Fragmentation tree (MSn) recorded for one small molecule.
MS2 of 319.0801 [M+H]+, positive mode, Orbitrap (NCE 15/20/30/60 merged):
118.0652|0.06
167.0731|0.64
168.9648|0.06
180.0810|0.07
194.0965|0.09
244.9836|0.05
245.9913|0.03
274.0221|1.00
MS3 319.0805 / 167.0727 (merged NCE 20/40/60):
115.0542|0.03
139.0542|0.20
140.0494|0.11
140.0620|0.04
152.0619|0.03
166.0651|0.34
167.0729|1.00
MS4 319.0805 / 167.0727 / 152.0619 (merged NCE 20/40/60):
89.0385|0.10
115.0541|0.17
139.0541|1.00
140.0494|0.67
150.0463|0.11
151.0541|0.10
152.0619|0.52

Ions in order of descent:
C16H20BrN2+, minus C4H11BrN gives C12H9N+, minus HN gives C12H8+
Formula	C16H19BrN2
Smiles	CN(C)CCC(c1ccc(Br)cc1)c1ccccn1
Name	Brompheniramine
